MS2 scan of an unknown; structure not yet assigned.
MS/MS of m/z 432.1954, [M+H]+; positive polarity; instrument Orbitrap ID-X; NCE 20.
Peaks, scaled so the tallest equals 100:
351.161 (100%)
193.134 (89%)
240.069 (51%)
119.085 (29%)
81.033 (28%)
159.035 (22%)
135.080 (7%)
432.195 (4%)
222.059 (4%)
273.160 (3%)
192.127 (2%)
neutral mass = 431.1879
precursor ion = C22H30N3O4S+
formula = C22H29N3O4S
rdbe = 10
class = Ethers
smiles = O=C(C[S+]([O-])Cc1ccco1)NCC=CCOc1cc(CN2CCCCC2)ccn1
name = lafutidine
